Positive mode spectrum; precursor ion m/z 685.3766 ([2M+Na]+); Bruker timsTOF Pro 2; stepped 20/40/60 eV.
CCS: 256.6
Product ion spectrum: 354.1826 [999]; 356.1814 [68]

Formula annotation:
C15H29N3O3S
